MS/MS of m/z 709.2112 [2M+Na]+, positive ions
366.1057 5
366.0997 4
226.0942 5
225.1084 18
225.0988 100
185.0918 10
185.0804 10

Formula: C16H17N5O2S
Fragments: 366.0997 C16H17N5NaO2S+
Instrument: Bruker timsTOF Pro 2
Collision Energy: 60 eV
Ccs: 264.7
